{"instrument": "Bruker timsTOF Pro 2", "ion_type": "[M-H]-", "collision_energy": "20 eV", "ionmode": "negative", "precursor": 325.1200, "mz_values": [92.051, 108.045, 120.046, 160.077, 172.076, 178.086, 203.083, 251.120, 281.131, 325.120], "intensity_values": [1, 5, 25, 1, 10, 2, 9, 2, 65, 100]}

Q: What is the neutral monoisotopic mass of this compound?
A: 326.1267
Q: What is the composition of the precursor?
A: C18H17N2O4-
Q: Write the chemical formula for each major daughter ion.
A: 281.131 C17H17N2O2-, 203.083 C11H11N2O2-, 172.076 C11H10NO-, 120.046 C7H6NO-, 108.045 C6H6NO-
Q: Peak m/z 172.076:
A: C11H10NO-
Q: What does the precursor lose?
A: CO2 (carbon dioxide) to 281.131
Q: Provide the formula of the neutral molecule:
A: C18H18N2O4
Q: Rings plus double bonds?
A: 11
Q: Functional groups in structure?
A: carboxylic acid; amide; benzene ring; pyridine
Q: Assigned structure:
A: C1(c2ccncc2)OCCCC1NC(=O)c1cccc(C(=O)O)c1
Q: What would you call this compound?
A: 3-{[(2R,3S)-2-(pyridin-4-yl)oxan-3-yl]carbamoyl}benzoic acid
